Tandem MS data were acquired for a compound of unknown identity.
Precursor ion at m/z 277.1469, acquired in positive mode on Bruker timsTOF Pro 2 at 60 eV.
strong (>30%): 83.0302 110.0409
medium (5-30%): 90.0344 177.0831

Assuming [M+H]+, what neutral mass results? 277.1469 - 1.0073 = 276.1396 Da.
Accurate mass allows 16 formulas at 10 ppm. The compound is C14H17FN4O (+3.6 ppm, 8 rings plus double bonds).
Fragment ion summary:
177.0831 C10H10FN2+, loss of C4H8N2O
110.0409 C6H5FN+, loss of C8H13N3O
The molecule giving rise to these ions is COC1CC(c2ncc[nH]2)N(Cc2ccncc2F)C1 (C14H17FN4O).
